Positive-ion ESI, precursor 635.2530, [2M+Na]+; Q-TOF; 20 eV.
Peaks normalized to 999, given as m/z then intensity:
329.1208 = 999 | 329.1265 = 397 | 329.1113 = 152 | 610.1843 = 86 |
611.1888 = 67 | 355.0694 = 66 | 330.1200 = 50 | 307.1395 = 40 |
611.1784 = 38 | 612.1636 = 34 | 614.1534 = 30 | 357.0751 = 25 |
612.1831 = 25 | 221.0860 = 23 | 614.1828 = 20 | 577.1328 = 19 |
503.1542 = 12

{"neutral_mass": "306.1328", "formula": "C14H18N4O4", "precursor_ion": "C28H36N8NaO8+"}
